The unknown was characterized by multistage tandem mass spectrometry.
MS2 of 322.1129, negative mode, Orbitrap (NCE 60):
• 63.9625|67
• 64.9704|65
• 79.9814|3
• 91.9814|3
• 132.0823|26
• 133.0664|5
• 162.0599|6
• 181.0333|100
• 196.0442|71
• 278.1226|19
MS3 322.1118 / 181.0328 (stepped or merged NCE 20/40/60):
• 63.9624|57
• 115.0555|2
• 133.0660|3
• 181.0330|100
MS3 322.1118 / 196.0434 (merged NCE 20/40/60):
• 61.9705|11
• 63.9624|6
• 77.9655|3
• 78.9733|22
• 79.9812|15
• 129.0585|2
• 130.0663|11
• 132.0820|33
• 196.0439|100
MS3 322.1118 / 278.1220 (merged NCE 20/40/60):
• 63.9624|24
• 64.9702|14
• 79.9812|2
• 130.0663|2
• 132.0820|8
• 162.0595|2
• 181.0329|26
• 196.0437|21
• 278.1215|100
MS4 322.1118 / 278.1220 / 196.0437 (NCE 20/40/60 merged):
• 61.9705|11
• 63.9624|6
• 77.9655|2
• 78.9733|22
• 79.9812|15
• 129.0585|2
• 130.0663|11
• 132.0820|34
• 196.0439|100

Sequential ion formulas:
C16H20NO4S-, minus C7H11NO2 gives C9H9O2S-
C16H20NO4S-, minus C7H10O2 gives C9H10NO2S-
C16H20NO4S-, minus CO2 gives C15H20NO2S-, minus C6H10 gives C9H10NO2S-
1. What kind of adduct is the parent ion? [M-H]-
2. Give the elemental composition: C16H21NO4S
3. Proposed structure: O=C(O)CC1CCCCN1S(=O)(=O)c1ccc2c(c1)CCC2
